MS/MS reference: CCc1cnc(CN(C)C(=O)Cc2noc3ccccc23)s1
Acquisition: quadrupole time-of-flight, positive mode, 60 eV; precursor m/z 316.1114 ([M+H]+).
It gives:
65.039:19.9; 77.039:31.9 = C6H5+; 97.011:12.4 = C5H5S+; 99.027:100.0; 104.050:29.7 = C7H6N+; 114.038:29.9 = C5H8NS+; 126.038:57.7 = C6H8NS+; 132.045:18.3 = C8H6NO+
CCS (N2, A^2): 172.5
